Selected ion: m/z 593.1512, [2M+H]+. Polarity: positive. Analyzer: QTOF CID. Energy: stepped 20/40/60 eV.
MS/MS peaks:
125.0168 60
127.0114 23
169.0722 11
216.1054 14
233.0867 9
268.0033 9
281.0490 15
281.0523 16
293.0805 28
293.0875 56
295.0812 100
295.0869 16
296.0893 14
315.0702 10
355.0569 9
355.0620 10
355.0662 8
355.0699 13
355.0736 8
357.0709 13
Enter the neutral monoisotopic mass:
296.0710
Elemental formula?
C15H9FN4O2
Parent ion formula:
C30H19F2N8O4+
Index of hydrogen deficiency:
13
Best-matching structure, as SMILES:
Cc1noc2ncc(-c3nnc(-c4ccc(F)cc4)o3)cc12
